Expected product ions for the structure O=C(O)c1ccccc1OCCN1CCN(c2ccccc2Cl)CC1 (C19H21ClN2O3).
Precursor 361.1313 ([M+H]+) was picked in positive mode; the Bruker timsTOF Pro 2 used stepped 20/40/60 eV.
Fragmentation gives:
```
[84.082,11%] [C5H10N+]
[138.011,24%] [C7H5ClN+]
[166.043,21%] [C9H9ClN+]
[194.062,23%]
[223.101,28%] [C12H16ClN2+]
[343.122,6%] [C19H20ClN2O2+]
[361.132,100%] [C19H22ClN2O3+]
```
